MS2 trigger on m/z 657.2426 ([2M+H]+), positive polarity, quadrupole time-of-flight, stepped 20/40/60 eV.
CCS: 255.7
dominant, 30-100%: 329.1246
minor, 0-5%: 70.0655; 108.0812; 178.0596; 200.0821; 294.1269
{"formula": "C16H16N4O4", "fragments": "329.1246 C16H17N4O4+", "smiles": "O=C(Nc1ccc(-c2noc(=O)[nH]2)cc1)C1CC(=O)N(C2CC2)C1", "name": "1-cyclopropyl-5-oxo-N-[4-(5-oxo-4,5-dihydro-1,2,4-oxadiazol-3-yl)phenyl]pyrrolidine-3-carboxamide"}
